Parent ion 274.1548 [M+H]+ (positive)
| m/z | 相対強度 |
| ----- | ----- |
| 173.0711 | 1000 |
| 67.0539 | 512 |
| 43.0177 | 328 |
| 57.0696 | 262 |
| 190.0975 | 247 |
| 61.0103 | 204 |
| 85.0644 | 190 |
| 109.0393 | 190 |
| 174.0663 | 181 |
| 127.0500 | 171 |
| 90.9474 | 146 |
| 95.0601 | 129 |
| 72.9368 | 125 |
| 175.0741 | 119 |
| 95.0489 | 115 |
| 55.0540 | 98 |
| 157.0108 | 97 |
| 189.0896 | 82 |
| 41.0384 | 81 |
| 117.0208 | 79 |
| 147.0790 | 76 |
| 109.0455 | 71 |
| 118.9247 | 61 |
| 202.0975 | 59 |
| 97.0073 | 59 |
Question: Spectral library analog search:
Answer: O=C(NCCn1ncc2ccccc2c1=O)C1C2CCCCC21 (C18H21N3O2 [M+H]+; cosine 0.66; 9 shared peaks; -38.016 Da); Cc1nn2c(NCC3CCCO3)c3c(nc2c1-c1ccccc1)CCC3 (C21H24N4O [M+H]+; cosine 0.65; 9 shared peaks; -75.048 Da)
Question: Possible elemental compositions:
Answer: C15H19N3O2 (-0.7 ppm), C8H19N9S (-3.3 ppm), C10H19F4N3O (+4.0 ppm), C12H20FN3O3 (-4.9 ppm); 9 CHNOPSFCl formulas within 5 ppm
Question: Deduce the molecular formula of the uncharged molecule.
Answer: C15H19N3O2
Question: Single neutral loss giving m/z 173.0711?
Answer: C5H11NO
Question: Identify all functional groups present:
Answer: methoxy; benzene ring
Question: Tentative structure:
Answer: COc1ccc2nc(NCC3CCCO3)c(C)nc2c1
Question: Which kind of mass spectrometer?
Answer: Orbitrap ID-X
Question: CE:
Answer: NCE 60
